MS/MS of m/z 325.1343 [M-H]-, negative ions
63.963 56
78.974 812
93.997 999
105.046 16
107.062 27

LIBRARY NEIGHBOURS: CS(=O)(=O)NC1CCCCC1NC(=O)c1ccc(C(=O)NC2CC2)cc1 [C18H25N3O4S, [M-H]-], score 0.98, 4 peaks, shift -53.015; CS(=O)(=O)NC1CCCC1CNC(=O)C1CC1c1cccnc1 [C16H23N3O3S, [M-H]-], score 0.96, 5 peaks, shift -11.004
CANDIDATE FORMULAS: C14H22N4O3S (+1.0 ppm), C14H20ClFN6 (-1.9 ppm), C14H25ClF2N2S (+6.4 ppm), C13H25Cl2FN4 (-7.5 ppm); 42 CHNOPSFCl formulas within 10 ppm
FORMULA: C14H22N4O3S
PRECURSOR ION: C14H21N4O3S-
FRAGMENTS: 93.997 CH4NO2S-; 78.974 HNO2S-; 63.963 O2S-
NAME: N-[(1-{1H,4H,5H,6H-cyclopenta[c]pyrazole-3-carbonyl}piperidin-2-yl)methyl]methanesulfonamide
SMILES: CS(=O)(=O)NCC1CCCCN1C(=O)c1n[nH]c2c1CCC2
INSTRUMENT: Bruker timsTOF Pro 2
COLLISION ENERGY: 60 eV
CCS: 179.7
